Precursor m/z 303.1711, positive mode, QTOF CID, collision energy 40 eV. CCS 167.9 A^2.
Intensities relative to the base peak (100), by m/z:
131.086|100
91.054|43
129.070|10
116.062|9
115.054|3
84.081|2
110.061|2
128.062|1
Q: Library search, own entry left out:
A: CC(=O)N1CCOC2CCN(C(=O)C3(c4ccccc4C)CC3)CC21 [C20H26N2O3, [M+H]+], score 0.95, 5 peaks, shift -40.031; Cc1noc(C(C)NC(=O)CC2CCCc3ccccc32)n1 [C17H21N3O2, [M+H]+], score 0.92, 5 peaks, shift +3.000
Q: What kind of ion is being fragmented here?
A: [M+H]+
Q: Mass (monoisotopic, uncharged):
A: 302.1630
Q: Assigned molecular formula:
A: C17H22N2O3
Q: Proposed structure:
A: Cc1ccccc1C1(C(=O)N2CCCC(O)(C(N)=O)C2)CC1
